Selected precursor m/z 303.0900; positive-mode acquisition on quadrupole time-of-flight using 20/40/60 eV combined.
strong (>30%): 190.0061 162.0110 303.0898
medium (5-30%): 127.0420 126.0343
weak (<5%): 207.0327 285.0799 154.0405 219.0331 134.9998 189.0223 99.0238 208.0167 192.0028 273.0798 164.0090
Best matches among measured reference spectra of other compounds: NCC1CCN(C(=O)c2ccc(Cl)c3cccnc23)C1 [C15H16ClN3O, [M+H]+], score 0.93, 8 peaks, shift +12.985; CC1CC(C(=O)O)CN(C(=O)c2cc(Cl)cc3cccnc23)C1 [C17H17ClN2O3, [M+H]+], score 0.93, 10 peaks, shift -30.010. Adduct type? [M+H]+. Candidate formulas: C16H15ClN2O2 (+1.7 ppm), C14H14N4O2S (-3.4 ppm), C9H17F2N2O5P (-5.3 ppm), C8H12FN8O2P (+7.4 ppm), C12H21Cl2FO3 (-8.1 ppm); 55 CHNOPSFCl formulas within 10 ppm. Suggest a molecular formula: C16H15ClN2O2. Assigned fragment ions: 207.0327 C10H8ClN2O+, 190.0061 C10H5ClNO+, 162.0110 C9H5ClN+, 127.0420 C9H5N+, 126.0343 C9H4N+. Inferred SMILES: O=C(c1cc(Cl)cc2cccnc12)N1CC2CC2(CO)C1.
